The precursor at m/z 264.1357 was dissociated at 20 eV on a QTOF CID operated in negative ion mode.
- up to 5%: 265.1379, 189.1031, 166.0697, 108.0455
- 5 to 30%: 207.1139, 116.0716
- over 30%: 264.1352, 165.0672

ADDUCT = [M-H]-
FORMULA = C13H19N3O3
SMILES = C(C(=O)NC)N(CCC)C(=O)c1ccc(C)[nH]c1=O
